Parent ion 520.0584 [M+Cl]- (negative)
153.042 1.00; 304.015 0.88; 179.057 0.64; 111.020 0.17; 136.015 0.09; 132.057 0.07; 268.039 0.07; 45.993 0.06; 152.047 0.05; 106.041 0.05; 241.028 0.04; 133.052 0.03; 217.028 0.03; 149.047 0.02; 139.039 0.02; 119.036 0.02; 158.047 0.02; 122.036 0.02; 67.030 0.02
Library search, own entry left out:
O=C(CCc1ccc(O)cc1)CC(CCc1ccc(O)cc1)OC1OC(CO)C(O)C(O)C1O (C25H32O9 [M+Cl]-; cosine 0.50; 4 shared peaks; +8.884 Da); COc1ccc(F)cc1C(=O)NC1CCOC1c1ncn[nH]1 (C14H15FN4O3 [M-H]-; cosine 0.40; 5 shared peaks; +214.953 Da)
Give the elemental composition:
C20H17Cl2N9O2
What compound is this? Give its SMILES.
Nc1nc(NCCNc2ncc(-n3ccnc3)c(-c3ccc(Cl)cc3Cl)n2)ccc1[N+](=O)[O-]
MS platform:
Orbitrap ID-X
Collision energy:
NCE 60
